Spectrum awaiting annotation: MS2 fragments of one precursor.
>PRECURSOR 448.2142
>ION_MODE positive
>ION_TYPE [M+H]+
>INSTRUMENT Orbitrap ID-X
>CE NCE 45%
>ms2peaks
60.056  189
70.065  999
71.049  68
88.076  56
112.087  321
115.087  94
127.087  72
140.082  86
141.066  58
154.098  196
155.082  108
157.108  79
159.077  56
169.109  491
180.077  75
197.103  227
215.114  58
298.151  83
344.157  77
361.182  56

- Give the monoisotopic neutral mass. 447.2078
- Determine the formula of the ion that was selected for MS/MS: C16H30N7O8+
- Note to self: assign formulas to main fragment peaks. 197.103 C8H13N4O2+; 169.109 C7H13N4O+; 154.098 C7H12N3O+; 112.087 C5H10N3+; 70.065 C4H8N+
- Ion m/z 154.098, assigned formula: C7H12N3O+
- Which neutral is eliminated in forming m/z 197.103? C8H17N3O6
- Empirical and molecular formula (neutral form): C16H29N7O8
- RDBE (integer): 6
- Notes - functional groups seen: carboxylic acid; amide; alcohol; primary amine; guanidine
- Please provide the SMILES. N(CCCC(N)C(=O)NCC(=O)NC(CCC(=O)O)C(=O)NC(CO)C(=O)O)=C(N)N
- Compound: Arg-gly-glu-ser
